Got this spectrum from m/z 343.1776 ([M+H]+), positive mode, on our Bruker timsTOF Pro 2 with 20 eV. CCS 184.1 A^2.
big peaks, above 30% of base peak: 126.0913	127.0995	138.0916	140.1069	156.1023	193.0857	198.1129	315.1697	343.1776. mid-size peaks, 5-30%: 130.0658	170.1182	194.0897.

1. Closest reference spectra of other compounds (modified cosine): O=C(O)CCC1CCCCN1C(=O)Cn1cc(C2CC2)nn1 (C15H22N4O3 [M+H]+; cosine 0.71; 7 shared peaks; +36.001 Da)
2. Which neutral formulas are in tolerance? C12H28Cl2N6O (+0.5 ppm), C18H22N4O3 (+3.3 ppm), C13H28F2N4S2 (-5.9 ppm), C17H27ClF4 (-10.0 ppm); 47 CHNOPSFCl formulas within 10 ppm
3. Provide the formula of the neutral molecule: C18H22N4O3
4. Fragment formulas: 198.1129 C10H16NO3+, 170.1182 C9H16NO2+, 156.1023 C8H14NO2+, 140.1069 C8H14NO+, 138.0916 C8H12NO+, 126.0913 C7H12NO+
5. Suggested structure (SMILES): O=C(O)CCC1CCCCN1C(=O)Cn1cc(-c2ccccc2)nn1
6. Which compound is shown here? 3-{1-[2-(4-phenyl-1H-1,2,3-triazol-1-yl)acetyl]piperidin-2-yl}propanoic acid
